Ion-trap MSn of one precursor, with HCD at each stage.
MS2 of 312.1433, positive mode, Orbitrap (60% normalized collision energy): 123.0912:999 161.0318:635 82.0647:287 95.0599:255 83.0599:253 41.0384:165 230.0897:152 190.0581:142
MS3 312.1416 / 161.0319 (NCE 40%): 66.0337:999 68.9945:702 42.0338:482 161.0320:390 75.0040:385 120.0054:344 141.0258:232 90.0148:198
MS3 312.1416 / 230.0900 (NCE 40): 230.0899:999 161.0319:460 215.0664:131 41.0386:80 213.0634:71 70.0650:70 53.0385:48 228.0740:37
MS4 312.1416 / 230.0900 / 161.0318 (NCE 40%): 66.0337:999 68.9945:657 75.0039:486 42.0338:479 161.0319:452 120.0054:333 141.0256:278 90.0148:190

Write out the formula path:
C14H17F3N5+, minus C8H13N3 gives C6H4F3N2+
C14H17F3N5+, minus C4H6N2 gives C10H11F3N3+, minus C4H7N gives C6H4F3N2+
1. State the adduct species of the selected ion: [M+H]+
2. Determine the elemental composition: C14H16F3N5
3. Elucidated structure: Cc1nc(N2CC(Cn3ccnc3C)C2)cc(C(F)(F)F)n1
